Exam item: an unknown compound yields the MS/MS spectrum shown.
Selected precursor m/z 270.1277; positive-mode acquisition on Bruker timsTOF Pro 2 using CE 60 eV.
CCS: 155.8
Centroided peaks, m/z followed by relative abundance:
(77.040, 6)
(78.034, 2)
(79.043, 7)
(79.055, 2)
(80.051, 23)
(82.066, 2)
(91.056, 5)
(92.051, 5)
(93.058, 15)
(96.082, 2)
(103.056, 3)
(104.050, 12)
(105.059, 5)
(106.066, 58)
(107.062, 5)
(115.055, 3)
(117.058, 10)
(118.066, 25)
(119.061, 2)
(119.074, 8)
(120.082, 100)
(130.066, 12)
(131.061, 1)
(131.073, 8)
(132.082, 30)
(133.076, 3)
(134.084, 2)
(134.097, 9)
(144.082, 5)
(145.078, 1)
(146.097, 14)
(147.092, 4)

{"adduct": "[M+H]+", "formula": "C12H19N3O2S", "groups": "sulfonamide, pyridine", "smiles": "CNS(=O)(=O)N1CCCC(c2ccncc2)CC1", "name": "N-methyl-4-(pyridin-4-yl)azepane-1-sulfonamide"}
